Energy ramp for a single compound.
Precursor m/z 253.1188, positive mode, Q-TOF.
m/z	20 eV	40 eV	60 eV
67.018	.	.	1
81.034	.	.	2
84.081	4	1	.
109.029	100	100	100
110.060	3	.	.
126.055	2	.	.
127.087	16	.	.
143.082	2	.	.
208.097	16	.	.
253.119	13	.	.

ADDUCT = [M+H]+
FORMULA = C12H16N2O4
SMILES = Cc1occc1C(=O)N1CCCC(O)(C(N)=O)C1
